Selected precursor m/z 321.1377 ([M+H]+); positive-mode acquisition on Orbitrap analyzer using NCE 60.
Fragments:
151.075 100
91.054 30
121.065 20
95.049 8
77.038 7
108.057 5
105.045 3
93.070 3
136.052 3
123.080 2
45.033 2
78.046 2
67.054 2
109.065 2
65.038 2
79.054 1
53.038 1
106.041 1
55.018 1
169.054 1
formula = C15H20N4O2S
smiles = COc1cc(CN2CCN(c3cnsn3)CC2)cc(OC)c1
